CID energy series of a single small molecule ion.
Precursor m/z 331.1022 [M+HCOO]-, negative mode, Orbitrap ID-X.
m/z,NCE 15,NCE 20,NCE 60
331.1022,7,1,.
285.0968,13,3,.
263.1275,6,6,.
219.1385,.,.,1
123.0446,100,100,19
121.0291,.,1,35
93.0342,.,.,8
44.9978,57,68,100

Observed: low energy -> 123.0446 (C7H7O2-) base peak; high energy -> 44.9978 (CHO2-) base peak.
1. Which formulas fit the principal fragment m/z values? 285.0968 C13H17O7-, 123.0446 C7H7O2-, 121.0291 C7H5O2-, 44.9978 CHO2-
2. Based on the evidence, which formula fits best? C13H18O7
3. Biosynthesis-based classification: Shikimates and Phenylpropanoids; Phenolic acids (C6-C1); Simple phenolic acids
4. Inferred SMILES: OCc1ccccc1OC1OC(CO)C(O)C(O)C1O
5. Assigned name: salicin
6. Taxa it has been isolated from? Salix alba, Salix myrsinifolia, Salix caprea, Salix viminalis and others
